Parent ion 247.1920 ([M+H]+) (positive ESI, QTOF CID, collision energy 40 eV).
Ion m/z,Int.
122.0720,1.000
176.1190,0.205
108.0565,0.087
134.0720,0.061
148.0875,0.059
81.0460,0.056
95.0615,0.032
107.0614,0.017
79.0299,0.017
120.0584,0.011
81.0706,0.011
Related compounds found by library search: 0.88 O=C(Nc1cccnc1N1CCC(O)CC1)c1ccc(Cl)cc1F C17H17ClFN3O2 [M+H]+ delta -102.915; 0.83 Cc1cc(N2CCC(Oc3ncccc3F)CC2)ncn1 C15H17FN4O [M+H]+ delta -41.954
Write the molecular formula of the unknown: C14H22N4
Annotated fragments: 176.1190 C10H14N3+, 148.0875 C8H10N3+, 134.0720 C7H8N3+, 122.0720 C6H8N3+, 108.0565 C5H6N3+, 81.0460 C4H5N2+
Can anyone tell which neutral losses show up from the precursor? C4H9N (pyrrolidine) to 176.1190
What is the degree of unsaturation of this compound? 6
Elucidated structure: c1cnc(N2CCCC(N3CCCC3)CC2)cn1
